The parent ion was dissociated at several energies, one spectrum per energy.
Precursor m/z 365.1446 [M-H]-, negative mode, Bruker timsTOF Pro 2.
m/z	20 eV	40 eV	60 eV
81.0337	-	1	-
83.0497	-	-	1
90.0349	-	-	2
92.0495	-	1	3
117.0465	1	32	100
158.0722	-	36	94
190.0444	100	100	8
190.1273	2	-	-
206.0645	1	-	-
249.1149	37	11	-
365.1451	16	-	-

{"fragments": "190.0444 C9H8N3S-; 158.0722 C9H8N3-", "formula": "C20H22N4OS", "smiles": "Cc1nnc(SC(C(=O)Nc2ccccc2)C(C)C)n1-c1ccccc1"}
